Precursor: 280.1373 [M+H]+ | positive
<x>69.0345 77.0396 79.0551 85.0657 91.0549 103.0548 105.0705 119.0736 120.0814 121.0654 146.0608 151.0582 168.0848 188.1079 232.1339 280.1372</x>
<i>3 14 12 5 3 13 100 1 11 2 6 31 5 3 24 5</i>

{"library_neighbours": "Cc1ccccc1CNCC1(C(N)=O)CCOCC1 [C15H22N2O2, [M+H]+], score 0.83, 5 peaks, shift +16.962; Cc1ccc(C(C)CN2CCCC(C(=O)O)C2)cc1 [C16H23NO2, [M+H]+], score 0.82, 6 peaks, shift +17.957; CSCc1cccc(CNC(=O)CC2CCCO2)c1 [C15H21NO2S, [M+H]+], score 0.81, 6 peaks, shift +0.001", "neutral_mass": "279.1293", "formula": "C15H21NO2S", "fragments": "232.1339 C14H18NO2+, 151.0582 C9H11S+, 146.0608 C9H8NO+, 120.0814 C8H10N+, 105.0705 C8H9+, 103.0548 C8H7+, 79.0551 C6H7+, 77.0396 C6H5+", "neutral_losses": "CH4S (methanethiol) to 232.1339", "smiles": "C1CC(C(=O)NCc2cccc(CSC)c2)C(C)O1", "instrument": "Bruker timsTOF Pro 2", "collision_energy": "stepped 20/40/60 eV", "ccs": "168.4"}
